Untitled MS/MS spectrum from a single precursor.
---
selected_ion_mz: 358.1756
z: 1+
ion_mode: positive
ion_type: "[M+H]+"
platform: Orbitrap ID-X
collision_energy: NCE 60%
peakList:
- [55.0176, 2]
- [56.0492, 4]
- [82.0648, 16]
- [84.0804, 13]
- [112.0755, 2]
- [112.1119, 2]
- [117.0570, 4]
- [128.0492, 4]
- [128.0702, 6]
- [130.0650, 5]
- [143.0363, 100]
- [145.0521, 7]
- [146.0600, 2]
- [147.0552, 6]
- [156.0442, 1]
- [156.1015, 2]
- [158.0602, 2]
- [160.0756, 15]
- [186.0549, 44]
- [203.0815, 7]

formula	C19H23N3O4
smiles	CCOC(=O)N1CCC(NC(=O)c2c(OC)cnc3ccccc23)CC1
